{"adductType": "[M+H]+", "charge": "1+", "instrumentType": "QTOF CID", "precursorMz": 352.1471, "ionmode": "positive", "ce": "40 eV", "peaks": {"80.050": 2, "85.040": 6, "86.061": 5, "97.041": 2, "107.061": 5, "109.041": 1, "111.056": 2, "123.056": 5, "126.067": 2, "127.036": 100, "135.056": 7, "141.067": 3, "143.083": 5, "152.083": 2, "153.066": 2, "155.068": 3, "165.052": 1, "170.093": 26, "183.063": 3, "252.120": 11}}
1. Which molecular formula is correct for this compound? C17H19F2N3O3
2. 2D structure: O=C(CCCc1cc(F)ccc1F)NC1COCC1Oc1cn[nH]c1
3. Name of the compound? 4-(2,5-difluorophenyl)-N-[(3S,4S)-4-(1H-pyrazol-4-yloxy)oxolan-3-yl]butanamide
